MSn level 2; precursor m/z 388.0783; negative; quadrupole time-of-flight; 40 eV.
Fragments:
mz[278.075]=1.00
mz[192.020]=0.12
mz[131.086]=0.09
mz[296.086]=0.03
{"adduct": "[M-H]-", "formula": "C20H20ClNO3S", "groups": "amide, benzene ring, aryl chloride", "name": "N-(5-chloro-1,1-dioxo-2,3-dihydro-1lambda6-benzothiophen-3-yl)-4-cyclobutyl-N-methylbenzamide", "smiles": "CN(C(=O)c1ccc(C2CCC2)cc1)C1CS(=O)(=O)c2ccc(Cl)cc21"}
